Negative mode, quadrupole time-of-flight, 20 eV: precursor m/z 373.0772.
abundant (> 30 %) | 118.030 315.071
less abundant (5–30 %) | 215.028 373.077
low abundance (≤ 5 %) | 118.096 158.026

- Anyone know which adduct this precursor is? [M-H]-
- Candidate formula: C20H14N4O2S
- Which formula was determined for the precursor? C20H13N4O2S-
- Functional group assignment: amide; nitrile; benzene ring; imidazole; thiazole
- What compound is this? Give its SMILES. C(Oc1ccc(C#N)cc1)C(=O)Nc1ccc(-c2cn3ccsc3n2)cc1
- State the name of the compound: 2-(4-cyanophenoxy)-N-(4-{imidazo[2,1-b][1,3]thiazol-6-yl}phenyl)acetamide
